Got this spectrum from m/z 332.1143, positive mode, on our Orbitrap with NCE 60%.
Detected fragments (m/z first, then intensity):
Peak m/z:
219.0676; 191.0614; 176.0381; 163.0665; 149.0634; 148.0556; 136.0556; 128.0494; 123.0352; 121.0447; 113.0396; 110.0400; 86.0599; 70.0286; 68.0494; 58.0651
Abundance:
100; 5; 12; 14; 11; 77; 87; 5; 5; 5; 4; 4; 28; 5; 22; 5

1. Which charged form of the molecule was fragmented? [M+H]+
2. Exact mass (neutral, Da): 331.1081
3. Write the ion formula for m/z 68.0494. C4H6N+
4. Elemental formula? C15H14FN5O3
5. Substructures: imide; alcohol; urea; benzene ring; pyrrolidine; aryl fluoride
6. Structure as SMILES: Cc1c(N2C(=O)C3CC(O)CN3C2=O)nnn1-c1ccc(F)cc1
